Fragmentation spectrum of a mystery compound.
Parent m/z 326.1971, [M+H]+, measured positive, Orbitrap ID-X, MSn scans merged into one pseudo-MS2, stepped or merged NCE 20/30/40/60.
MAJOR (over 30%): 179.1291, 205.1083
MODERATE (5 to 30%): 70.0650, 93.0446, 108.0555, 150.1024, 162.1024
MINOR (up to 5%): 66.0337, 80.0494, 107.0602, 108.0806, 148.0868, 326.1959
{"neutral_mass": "325.1903", "fragments": "205.1083 C10H13N4O+, 179.1291 C9H15N4+, 150.1024 C8H12N3+, 93.0446 C5H5N2+, 70.0650 C4H8N+", "formula": "C18H23N5O", "rdbe": "10", "smiles": "Cc1ccc(NC(=O)NCc2nccc(N3CCCC3)n2)c(C)c1"}
